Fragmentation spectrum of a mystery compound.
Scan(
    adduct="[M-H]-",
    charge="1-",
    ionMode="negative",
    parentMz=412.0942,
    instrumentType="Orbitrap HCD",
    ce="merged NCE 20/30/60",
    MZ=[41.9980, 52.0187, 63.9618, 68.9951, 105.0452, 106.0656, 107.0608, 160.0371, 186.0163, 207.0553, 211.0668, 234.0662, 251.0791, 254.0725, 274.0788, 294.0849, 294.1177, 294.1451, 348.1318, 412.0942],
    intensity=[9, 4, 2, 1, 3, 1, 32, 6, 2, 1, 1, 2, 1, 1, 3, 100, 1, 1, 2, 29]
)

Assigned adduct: [M-H]-. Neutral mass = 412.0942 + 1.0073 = 413.1015 Da.
Elemental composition C18H18F3N3O3S (-1.5 ppm, RDBE 10), picked from 109 formulas within 5 ppm.
Observed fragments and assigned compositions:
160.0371 C7H5F3N-, loss of C11H12N2O3S
107.0608 C6H7N2-, loss of C12H10F3NO3S
105.0452 C6H5N2-, loss of C12H12F3NO3S
41.9980 CNO-, loss of C17H17F3N2O2S; cyanate
Give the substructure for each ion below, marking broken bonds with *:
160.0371 *Nc1ccccc1C(F)(F)F
107.0608 *c1c2c(nn1*)CCC2
105.0452 *c1c2c(nn1*)CCC2
So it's O=C(Nc1ccccc1C(F)(F)F)c1c2c(nn1C1CCS(=O)(=O)C1)CCC2, which fits C18H18F3N3O3S.
